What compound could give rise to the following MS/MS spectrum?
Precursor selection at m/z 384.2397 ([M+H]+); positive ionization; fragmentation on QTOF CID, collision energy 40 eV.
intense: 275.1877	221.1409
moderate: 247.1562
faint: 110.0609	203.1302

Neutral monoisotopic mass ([M+H]+): 384.2397 - 1.0073 = 383.2324 Da
Elemental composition C21H29N5O2 (+0.8 ppm, RDBE 10), picked from 34 formulas within 10 ppm.
Top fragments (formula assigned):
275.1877 C15H23N4O+, loss of C6H7NO
247.1562 C13H19N4O+, loss of C8H11NO
221.1409 C11H17N4O+, loss of C10H13NO
Fragment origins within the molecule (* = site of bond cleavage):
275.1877 *C1CCN(c2cc(N3CCCC(CO)C3)ncn2)CC1
We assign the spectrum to [1-(6-{4-[(3-methylpyridin-4-yl)oxy]piperidin-1-yl}pyrimidin-4-yl)piperidin-3-yl]methanol, formula C21H29N5O2, SMILES Cc1cnccc1OC1CCN(c2cc(N3CCCC(CO)C3)ncn2)CC1.
